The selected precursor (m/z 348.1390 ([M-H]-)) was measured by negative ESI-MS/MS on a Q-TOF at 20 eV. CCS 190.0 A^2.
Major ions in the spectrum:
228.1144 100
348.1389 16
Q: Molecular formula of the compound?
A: C17H23N3O3S
Q: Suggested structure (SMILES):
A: CCS(=O)(=O)CCn1cc(NC(=O)CCc2ccc(C)cc2)cn1
